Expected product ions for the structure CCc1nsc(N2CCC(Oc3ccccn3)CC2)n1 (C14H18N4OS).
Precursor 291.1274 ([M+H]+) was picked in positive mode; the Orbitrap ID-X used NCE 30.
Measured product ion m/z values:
96.0440 | 10; 114.0369 | 5; 141.0478 | 6; 142.0431 | 55; 168.0591 | 2; 196.0901 | 100
